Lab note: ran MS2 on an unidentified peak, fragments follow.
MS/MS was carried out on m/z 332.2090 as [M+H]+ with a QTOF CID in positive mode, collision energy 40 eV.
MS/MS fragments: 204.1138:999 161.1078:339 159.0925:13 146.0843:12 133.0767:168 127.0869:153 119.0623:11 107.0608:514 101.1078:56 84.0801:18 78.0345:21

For [M+H]+ the neutral molecule weighs 332.2090 - 1.0073 = 331.2017.
A 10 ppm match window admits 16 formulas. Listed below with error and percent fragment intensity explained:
C14H26FN5O3 -0.7 ppm, 33%
C15H30N3O3P -2.3 ppm, 33%
C17H25N5O2 +2.7 ppm, 99%
C12H23F2N9 -8.2 ppm, 48%
C22H25N3 -9.4 ppm, 49%
Annotation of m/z 204.1138 as C11H14N3O+ requires C17H25N5O2; C22H25N3 cannot supply it.
C17H25N5O2 explains the most fragment signal, so it is taken as the formula (+2.7 ppm, 8 rings plus double bonds).
Here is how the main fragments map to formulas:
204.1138 C11H14N3O+, loss of C6H12N2O
161.1078 C10H13N2+, loss of C7H13N3O2
133.0767 C8H9N2+, loss of C9H17N3O2
127.0869 C6H11N2O+, loss of C11H15N3O
107.0608 C6H7N2+, loss of C11H19N3O2
Substructure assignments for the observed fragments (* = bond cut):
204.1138 *C(=O)NC1CCN(c2ccccn2)CC1
161.1078 *C1CCN(c2ccccn2)CC1
127.0869 *N1CCNC(=O)C1CC
Identified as 2-ethyl-3-oxo-N-[1-(pyridin-2-yl)piperidin-4-yl]piperazine-1-carboxamide (C17H25N5O2); SMILES: CCC1C(=O)NCCN1C(=O)NC1CCN(c2ccccn2)CC1
